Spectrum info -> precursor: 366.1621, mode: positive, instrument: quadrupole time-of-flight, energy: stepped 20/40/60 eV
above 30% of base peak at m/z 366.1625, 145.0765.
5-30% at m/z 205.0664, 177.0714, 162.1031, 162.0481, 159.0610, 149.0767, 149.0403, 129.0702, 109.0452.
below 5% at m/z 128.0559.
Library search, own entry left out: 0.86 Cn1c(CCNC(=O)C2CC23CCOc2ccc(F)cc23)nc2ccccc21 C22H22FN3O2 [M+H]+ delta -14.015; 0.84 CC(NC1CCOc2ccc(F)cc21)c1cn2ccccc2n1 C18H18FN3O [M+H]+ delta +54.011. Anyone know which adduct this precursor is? [M+H]+. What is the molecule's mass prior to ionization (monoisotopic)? 365.1540. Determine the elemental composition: C21H20FN3O2. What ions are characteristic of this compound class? 109.0452 = fluorobenzyl. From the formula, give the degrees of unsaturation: 13. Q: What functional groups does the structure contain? amide; benzene ring; imidazole; aryl fluoride. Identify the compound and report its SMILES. Cn1c(CNC(=O)C2CC23CCOc2ccc(F)cc23)nc2ccccc21.
